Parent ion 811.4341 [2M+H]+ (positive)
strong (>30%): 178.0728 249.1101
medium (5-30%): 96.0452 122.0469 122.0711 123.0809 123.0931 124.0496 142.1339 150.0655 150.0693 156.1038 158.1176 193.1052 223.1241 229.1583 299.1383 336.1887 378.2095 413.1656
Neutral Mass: 405.2125
Formula: C18H27N7O4
Smiles: CC1=C(C(=O)N(C)CC(=O)N2CCC(C(=O)OCC)CC2)Cn2nnnc2N1C
Instrument: Bruker timsTOF Pro 2
Collision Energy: 60 eV
Ccs: 269.1
